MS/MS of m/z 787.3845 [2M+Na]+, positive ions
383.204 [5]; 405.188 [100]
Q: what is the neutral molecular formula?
C19H25F3N4O
Molecular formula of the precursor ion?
C38H50F6N8NaO2+
Which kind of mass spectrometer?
Bruker timsTOF Pro 2
Which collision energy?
20 eV
CCS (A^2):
270.4
